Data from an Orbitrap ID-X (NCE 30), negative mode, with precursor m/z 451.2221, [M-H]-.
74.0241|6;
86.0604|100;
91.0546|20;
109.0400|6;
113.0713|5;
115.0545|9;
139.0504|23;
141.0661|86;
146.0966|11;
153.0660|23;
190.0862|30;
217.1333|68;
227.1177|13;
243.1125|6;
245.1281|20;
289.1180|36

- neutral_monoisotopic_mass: 452.2311
- Predicted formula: C26H32N2O5
- Annotate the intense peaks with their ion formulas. 217.1333 C13H17N2O-; 141.0661 C6H9N2O2-; 86.0604 C4H8NO-
- How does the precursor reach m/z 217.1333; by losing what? C13H14O4
- Which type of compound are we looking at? Organic acids and derivatives > Peptidomimetics > Peptoid-peptide hybrids
- Known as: Delapril
- Putative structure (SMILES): CCOC(=O)C(CCc1ccccc1)NC(C)C(=O)N(CC(=O)O)C1Cc2ccccc2C1
